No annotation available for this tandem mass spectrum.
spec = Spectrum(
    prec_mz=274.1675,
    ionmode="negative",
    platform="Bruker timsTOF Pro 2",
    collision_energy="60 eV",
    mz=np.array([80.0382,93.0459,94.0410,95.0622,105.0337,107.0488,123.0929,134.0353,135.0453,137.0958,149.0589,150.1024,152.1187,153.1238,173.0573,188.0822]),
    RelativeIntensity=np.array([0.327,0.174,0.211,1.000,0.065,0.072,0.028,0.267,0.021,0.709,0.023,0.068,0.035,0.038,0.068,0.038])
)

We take [M-H]-, so the intact neutral weighs 274.1675 + 1.0073 = 275.1748 Da.
Neutral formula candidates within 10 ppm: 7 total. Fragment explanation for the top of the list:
C14H21N5O +0.6 ppm, 98%
C11H22FN5O2 -3.5 ppm, 83%
C12H26N3O2P -5.4 ppm, 83%
Of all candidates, C14H21N5O explains the product ions best (+0.6 ppm, RDBE 7).
Fragment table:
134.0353 C6H4N3O-, loss of C8H16N2
95.0622 C5H7N2-, loss of C9H13N3O
94.0410 C4H4N3-, loss of C10H16N2O
93.0459 C5H5N2-, loss of C9H15N3O
80.0382 C4H4N2-, loss of C10H16N3O
Bond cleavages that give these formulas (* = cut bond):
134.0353 *Cc1cc(NC(*)=O)n(C)n1
95.0622 *c1cnn(C)c1C
94.0410 *Nc1cc(*)nn1C
93.0459 *c1cnn(C)c1C
Result: 1,5-dimethyl-N-[1-methyl-3-(2-methylpropyl)-1H-pyrazol-5-yl]-1H-pyrazole-4-carboxamide | C14H21N5O | Cc1c(C(=O)Nc2cc(CC(C)C)nn2C)cnn1C
